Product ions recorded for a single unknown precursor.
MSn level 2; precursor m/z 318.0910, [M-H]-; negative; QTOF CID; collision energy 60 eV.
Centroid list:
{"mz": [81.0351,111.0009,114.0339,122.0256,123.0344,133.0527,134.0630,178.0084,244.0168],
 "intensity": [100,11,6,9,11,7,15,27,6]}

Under [M-H]-, neutral M equals 318.0910 + 1.0073 = 319.0983 Da.
Elemental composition C17H18ClNO3 (+2.4 ppm, RDBE 9), picked from 58 formulas within 10 ppm.
Which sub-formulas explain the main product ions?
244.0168 C13H7ClNO2-, loss of C4H10O
178.0084 C9H5ClNO-, loss of C8H12O2
134.0630 C8H8NO-, loss of C9H9ClO2
133.0527 C8H7NO-, loss of C9H10ClO2
123.0344 C6H5NO2-, loss of C11H12ClO
122.0256 C6H4NO2-, loss of C11H13ClO
114.0339 C8H4N-, loss of C9H13ClO3
111.0009 C6H4Cl-, loss of C11H13NO3
81.0351 C5H5O-, loss of C12H12ClNO2
The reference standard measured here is N-[4-(4-chlorophenyl)oxan-4-yl]-2-methylfuran-3-carboxamide, C17H18ClNO3, Cc1occc1C(=O)NC1(c2ccc(Cl)cc2)CCOCC1.
Caveat: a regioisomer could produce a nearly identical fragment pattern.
